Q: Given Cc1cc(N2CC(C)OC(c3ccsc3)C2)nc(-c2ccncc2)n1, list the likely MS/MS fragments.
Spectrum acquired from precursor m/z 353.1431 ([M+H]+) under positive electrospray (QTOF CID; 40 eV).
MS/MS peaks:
**TALL (>30%)** 227.1296 [C13H15N4+], 353.1440 [C19H21N4OS+]
**MEDIUM (5-30%)** 172.0874 [C10H10N3+], 199.0988 [C11H11N4+], 200.1164
**SHORT (<5%)** 106.0661, 170.0714 [C10H8N3+], 171.0788, 186.0905, 187.0980 [C10H11N4+], 243.1244 [C13H15N4O+], 295.1009 [C16H15N4S+]
